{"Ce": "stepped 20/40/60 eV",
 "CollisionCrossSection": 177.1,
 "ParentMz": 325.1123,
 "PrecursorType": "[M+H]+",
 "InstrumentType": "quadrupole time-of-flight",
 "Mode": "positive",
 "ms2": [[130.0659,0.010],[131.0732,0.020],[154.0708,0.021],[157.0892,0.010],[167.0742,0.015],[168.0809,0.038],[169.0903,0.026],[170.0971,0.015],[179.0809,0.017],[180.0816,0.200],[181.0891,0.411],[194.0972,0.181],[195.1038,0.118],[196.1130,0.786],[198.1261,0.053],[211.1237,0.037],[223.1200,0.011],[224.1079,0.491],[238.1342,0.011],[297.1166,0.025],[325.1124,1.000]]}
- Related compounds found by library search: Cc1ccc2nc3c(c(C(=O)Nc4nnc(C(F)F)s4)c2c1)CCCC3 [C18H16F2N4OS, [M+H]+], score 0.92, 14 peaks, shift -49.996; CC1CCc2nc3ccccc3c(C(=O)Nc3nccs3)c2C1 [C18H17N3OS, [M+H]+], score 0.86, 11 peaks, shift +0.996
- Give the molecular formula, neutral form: C17H16N4OS
- What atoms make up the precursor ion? C17H17N4OS+
- Which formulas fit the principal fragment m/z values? 224.1079 C15H14NO+, 196.1130 C14H14N+, 194.0972 C14H12N+, 181.0891 C13H11N+, 180.0816 C13H10N+
- Double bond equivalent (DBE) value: 12
- What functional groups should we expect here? amide; benzene ring; pyridine
- SMILES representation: Cc1ccc2nc3c(c(C(=O)Nc4nncs4)c2c1)CCCC3
